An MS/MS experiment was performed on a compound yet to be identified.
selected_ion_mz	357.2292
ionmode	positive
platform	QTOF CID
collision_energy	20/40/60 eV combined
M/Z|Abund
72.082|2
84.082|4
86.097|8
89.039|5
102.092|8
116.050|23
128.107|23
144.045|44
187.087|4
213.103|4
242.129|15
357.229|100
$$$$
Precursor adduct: [M+H]+. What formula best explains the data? C20H28N4O2. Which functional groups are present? amide, tertiary amine, nitrile, benzene ring, piperazine, morpholine. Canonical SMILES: C1(CN2CCN(C(=O)c3ccc(C#N)cc3C)CC2)CN(CC)CCO1.
